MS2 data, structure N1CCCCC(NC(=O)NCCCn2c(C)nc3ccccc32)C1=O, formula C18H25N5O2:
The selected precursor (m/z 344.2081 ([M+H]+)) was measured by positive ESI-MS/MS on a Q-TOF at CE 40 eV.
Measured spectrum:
strong (>30%): 84.0808 [C5H10N+] 101.0712 [C4H9N2O+] 139.0869 [C7H11N2O+] 155.0823 [C7H11N2O2+] 167.1188 [C9H15N2O+] 195.1137 [C10H15N2O2+] 212.1399 [C10H18N3O2+] 216.1140 [C12H14N3O+]
medium (5-30%): 129.1025 [C6H13N2O+] 133.0760 [C8H9N2+] 167.0817 [C8H11N2O2+] 190.1341 [C11H16N3+]
CCS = 175.3
